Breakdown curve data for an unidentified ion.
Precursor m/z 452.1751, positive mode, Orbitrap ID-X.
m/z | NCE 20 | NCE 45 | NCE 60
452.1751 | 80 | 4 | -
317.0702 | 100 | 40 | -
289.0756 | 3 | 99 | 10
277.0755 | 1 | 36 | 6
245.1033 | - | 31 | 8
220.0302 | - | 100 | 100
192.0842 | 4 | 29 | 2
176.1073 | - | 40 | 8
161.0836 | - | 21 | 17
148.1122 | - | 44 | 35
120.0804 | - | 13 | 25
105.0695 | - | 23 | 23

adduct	[M+H]+
fragments	317.0702 C14H13N4O3S+, 289.0756 C13H13N4O2S+, 277.0755 C12H13N4O2S+, 245.1033 C12H13N4O2+, 192.0842 C11H14NS+, 176.1073 C11H14NO+, 161.0836 C10H11NO+, 148.1122 C10H14N+
formula	C23H25N5O3S
smiles	CCN(C(=O)CSc1nc2cc(OC)c(OC)cc2c2nc(C)nn12)c1cccc(C)c1
